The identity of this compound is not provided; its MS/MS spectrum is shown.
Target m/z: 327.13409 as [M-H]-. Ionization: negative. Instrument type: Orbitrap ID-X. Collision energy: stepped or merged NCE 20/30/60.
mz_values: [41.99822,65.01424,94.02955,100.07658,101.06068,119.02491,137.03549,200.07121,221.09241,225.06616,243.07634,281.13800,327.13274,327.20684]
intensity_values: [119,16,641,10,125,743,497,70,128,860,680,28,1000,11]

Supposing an [M-H]- ion, M works out to 327.13409 + 1.0073 = 328.1414 Da.
Only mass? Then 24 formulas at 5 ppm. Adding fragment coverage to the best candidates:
C13H21ClN6O2 -0.3 ppm, 76%
C12H21N6O3P +0.3 ppm, 99%
C11H17FN8O3 +1.8 ppm, 99%
C18H20N2O4 -2.9 ppm, 99%
C11H20N8O2S -5.0 ppm, 82%
Parsimony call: C18H20N2O4 (-2.9 ppm, RDBE 10) beats C12H21N6O3P, which covers the fragments equally but needs more heteroatom kinds.
Main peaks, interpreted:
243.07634 C13H11N2O3-, loss of C5H8O
225.06616 C13H9N2O2-, loss of C5H10O2
221.09241 C11H13N2O3-, loss of C7H6O
200.07121 C12H10NO2-, loss of C6H9NO2
137.03549 C6H5N2O2-, loss of C12H14O2
119.02491 C6H3N2O-, loss of C12H16O3
41.99822 CNO-, loss of C17H19NO3; cyanate
Each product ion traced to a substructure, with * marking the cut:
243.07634 *n1cc(C(N)=O)c(=O)cc1C(O)c1ccccc1
225.06616 *C(c1ccccc1)c1cc(=O)c(C(N)=O)cn1*
221.09241 *c1cc(=O)c(C(N)=O)cn1C(=O)CC(C)C
200.07121 *c1cn(*)c(C(O)c2ccccc2)cc1=O
Based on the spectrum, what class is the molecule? Pyridinecarboxylic acids and derivatives
Formula C18H20N2O4 - structure CC(C)CC(=O)n1cc(C(N)=O)c(=O)cc1C(O)c1ccccc1.
